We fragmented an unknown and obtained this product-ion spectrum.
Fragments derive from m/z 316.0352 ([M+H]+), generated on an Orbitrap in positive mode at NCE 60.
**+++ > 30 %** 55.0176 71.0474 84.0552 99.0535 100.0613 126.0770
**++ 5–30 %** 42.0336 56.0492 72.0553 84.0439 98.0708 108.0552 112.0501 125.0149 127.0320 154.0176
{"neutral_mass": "315.0290", "precursor_ion": "C11H12Cl2N5O2+", "fragments": "126.0770 C4H8N5+, 100.0613 C2H6N5+, 99.0535 C2H5N5+", "formula": "C11H11Cl2N5O2", "rdbe": "8", "smiles": "CC(Oc1ccc(Cl)cc1Cl)C(=O)Nc1nnn(C)n1"}
